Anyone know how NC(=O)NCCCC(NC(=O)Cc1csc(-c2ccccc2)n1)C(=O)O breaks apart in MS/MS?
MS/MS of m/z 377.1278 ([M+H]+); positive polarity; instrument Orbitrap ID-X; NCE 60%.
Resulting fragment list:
#m/z | I
44.979 | 3
70.065 | 20
70.995 | 27
104.049 | 7
113.071 | 3
174.037 | 100
201.048 | 3
202.032 | 12
